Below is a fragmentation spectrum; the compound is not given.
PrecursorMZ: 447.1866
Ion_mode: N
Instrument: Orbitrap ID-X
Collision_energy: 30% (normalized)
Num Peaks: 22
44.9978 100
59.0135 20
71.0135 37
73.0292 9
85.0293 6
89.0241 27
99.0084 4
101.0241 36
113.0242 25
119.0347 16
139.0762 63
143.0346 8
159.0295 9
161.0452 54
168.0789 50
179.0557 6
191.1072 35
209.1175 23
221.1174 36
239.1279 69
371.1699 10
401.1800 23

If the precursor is [M+HCOO]-, then M = 447.1866 - 44.9982 = 402.1884 Da.
Formula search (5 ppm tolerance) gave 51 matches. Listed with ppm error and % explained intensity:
C13H23FN10O4 -0.9 ppm, 100%
C19H30O9 -1.5 ppm, 100%
C16H22N10O3 +1.9 ppm, 100%
Result: C19H30O9 (-1.5 ppm, RDBE 5). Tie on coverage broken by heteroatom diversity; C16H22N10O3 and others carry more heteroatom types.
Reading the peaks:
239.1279 C13H19O4-, loss of C7H12O7
221.1174 C13H17O3-, loss of C7H14O8
191.1072 C12H15O2-, loss of C8H16O9
168.0789 C9H12O3-, loss of C11H19O8
161.0452 C6H9O5-, loss of C14H22O6
139.0762 C8H11O2-, loss of C12H20O9
101.0241 C4H5O3-, loss of C16H26O8
71.0135 C3H3O2-, loss of C17H28O9
44.9978 CHO2-, loss of C19H30O9
Explained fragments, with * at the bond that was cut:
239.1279 *OC(C)C=CC1(O)C2(C)COC1(C)CC(=O)C2
221.1174 *C(C)C=CC1(O)C2(C)COC1(C)CC(=O)C2
168.0789 *C1(O)C2(C)COC1(C)CC(=O)C2
161.0452 *C1OC(CO)C(O)C(O)C1O
The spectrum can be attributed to Spionoside B, C19H30O9, CC(C=CC1(O)C2(C)COC1(C)CC(=O)C2)OC1OC(CO)C(O)C(O)C1O.
NPClassifier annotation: Terpenoids / Apocarotenoids / Megastigmanes
